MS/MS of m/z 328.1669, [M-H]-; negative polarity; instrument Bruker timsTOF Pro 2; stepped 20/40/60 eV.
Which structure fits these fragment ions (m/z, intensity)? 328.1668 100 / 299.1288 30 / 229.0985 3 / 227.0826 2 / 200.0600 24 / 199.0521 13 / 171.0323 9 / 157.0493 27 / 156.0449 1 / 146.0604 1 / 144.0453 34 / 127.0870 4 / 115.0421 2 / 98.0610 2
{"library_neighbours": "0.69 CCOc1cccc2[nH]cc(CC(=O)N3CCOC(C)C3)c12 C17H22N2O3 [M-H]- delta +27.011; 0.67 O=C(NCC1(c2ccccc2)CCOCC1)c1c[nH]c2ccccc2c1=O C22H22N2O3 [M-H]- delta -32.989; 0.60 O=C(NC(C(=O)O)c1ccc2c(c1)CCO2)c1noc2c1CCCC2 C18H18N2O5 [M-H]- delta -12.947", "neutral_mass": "329.1739", "formula": "C18H23N3O3", "fragments": "299.1288 C16H17N3O3-; 200.0600 C11H8N2O2-; 144.0453 C9H6NO-", "smiles": "CCNC(=O)C1CN(C(=O)Cc2c[nH]c3cccc(OCC)c23)C1"}
